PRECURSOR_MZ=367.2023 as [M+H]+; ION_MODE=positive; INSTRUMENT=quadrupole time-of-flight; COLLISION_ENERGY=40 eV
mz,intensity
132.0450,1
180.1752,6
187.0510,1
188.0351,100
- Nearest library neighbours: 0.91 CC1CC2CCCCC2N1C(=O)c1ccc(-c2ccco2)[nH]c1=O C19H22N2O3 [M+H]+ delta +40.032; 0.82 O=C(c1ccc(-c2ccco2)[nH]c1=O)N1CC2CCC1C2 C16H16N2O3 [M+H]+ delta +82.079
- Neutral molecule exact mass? 366.1943
- Formula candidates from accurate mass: C22H26N2O3 (+1.9 ppm), C15H23FN8O2 (+6.1 ppm), C9H26ClF3N10 (-8.8 ppm); 52 CHNOPSFCl formulas within 10 ppm
- Which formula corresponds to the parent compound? C22H26N2O3
- Fragmentation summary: 188.0351 C10H6NO3+; 180.1752 C12H22N+
- Which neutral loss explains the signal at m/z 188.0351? C12H21N
- functional_groups: amide, pyridine, pyrrolidine, furan
- Which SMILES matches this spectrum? O=c1[nH]c(-c2ccco2)ccc1C(=O)N1CCCC1CC1CC2CCC1C2
